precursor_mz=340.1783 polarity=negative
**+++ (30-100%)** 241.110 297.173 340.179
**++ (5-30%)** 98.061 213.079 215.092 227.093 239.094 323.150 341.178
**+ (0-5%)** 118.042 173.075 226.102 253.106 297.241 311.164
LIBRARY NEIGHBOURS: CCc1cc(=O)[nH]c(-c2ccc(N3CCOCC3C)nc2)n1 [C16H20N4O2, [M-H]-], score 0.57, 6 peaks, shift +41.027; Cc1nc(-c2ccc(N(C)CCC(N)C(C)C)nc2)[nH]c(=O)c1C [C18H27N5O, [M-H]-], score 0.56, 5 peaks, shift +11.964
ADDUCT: [M-H]-
FORMULA: C18H23N5O2
FRAGMENTS: 297.173 C17H21N4O-; 241.110 C13H13N4O-; 227.093 C12H11N4O-
SMILES: C(N)(=O)C1CCC(C)N(c2ccc(-c3nc(C)c(C)c(=O)[nH]3)cn2)C1
INSTRUMENT: Bruker timsTOF Pro 2
COLLISION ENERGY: 40 eV
CCS: 194.2
